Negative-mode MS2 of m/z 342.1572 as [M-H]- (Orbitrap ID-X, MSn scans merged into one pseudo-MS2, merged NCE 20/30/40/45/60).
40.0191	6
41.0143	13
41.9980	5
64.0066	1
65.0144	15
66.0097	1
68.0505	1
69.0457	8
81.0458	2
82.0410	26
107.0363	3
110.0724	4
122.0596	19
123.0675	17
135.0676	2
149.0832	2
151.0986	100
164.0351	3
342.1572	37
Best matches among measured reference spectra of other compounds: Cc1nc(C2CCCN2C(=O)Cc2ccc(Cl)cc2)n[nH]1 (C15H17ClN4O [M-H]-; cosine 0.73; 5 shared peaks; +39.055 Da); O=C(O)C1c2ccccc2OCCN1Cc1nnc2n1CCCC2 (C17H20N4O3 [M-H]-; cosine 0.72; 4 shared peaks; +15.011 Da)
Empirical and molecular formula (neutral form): C17H21N5O3
Give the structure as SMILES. CCNc1cc(NCCNC(=O)c2ccc3c(c2)OCO3)nc(C)n1
